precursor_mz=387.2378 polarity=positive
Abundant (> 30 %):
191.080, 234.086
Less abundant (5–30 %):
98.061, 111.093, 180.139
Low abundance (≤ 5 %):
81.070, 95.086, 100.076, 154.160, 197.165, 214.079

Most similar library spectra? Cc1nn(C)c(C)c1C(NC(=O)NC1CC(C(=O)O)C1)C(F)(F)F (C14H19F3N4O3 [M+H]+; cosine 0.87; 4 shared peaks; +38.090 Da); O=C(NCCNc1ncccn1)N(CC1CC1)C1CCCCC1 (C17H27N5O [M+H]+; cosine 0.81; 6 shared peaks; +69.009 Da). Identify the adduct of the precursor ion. [M+H]+. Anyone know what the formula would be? C19H29F3N4O. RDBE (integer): 6. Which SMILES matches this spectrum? Cc1nn(C)c(C)c1C(NC(=O)N1CCCC1CC1CCCC1)C(F)(F)F. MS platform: Bruker timsTOF Pro 2. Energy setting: 40 eV. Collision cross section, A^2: 192.9.
